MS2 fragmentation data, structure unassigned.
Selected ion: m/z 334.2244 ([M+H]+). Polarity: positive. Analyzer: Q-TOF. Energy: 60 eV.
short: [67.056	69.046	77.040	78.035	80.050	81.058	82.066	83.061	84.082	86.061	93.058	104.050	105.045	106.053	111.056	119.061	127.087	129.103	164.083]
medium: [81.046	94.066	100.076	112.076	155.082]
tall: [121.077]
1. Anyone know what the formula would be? C17H27N5O2
2. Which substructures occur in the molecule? tertiary amine; urea; morpholine; pyrrolidine; pyrazole
3. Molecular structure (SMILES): CC1CC(N2CCOCC2)CN1C(=O)NC1CCCn2nccc21
